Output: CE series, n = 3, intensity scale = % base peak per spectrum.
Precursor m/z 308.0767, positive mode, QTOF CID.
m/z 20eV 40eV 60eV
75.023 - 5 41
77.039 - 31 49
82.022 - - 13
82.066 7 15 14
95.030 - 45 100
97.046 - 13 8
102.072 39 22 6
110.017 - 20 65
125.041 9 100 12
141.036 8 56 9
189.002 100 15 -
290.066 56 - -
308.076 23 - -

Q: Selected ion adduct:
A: [M+H]+
Q: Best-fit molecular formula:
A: C12H15F2NO4S
Q: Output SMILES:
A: O(C)c1ccc(S(=O)(=O)N2CC(F)CC2CO)cc1F
